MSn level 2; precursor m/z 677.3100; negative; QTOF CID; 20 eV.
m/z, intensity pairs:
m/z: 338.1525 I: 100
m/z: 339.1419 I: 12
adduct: [2M-H]-
neutral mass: 339.1583
formula: C19H21N3O3
